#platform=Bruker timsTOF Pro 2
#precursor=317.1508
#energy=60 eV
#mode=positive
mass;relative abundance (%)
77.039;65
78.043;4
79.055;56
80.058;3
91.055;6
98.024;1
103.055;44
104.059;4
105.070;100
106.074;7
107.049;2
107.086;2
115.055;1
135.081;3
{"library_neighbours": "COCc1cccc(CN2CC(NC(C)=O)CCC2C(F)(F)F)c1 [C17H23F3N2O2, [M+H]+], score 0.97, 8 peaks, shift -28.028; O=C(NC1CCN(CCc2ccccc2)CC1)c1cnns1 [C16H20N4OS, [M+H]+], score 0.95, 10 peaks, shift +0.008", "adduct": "[M+H]+", "candidate_formulas": "C11H26Cl2N4O2 (+0.8 ppm), C16H25ClO4 (-1.9 ppm), C17H20N2O4 (+3.8 ppm), C9H25ClN6O2S (-4.1 ppm), C9H24N4O6S (+5.9 ppm); 46 CHNOPSFCl formulas within 10 ppm", "formula": "C17H20N2O4", "name": "N-cyclopropyl-2-(2,5-dimethylphenoxy)-N-(2,5-dioxopyrrolidin-3-yl)acetamide", "smiles": "Cc1ccc(C)c(OCC(=O)N(C2CC2)C2CC(=O)NC2=O)c1"}
